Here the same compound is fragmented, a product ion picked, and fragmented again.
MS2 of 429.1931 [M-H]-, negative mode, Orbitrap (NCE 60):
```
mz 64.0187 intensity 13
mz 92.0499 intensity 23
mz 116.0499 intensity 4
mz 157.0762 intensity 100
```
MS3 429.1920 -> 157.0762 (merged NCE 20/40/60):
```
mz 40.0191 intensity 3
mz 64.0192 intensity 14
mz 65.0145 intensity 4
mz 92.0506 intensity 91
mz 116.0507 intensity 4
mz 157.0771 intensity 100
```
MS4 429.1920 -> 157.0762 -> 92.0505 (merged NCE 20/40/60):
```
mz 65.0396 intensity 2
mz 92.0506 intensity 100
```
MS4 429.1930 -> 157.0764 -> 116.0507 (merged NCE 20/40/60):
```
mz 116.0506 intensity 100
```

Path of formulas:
C25H25N4O3- -(C15H16N2O3)-> C10H9N2- -(C2H3N)-> C8H6N-
Elemental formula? C25H26N4O3. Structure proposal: Cc1c(C(O)=C2C(=O)C(=O)N(CCN(C)C)C2c2ccccc2)cnn1-c1ccccc1.
